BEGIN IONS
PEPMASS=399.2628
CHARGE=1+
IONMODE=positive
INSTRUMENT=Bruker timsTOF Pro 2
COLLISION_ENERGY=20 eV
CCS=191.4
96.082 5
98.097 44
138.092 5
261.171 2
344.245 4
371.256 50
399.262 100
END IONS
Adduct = [M+H]+
Formula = C20H30N8O
Smiles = O=C(CCN1CCCCC1)NCC1CC2CCC(C1)N2c1nccn2nnnc12
